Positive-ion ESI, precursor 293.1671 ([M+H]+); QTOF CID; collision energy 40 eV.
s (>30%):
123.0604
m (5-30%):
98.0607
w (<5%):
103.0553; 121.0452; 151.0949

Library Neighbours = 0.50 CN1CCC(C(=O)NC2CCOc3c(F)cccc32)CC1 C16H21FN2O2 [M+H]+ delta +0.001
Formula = C16H21FN2O2
Precursor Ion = C16H22FN2O2+
Smiles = CCC(NC(=O)C1CCCC(=O)N1)c1ccc(C)c(F)c1
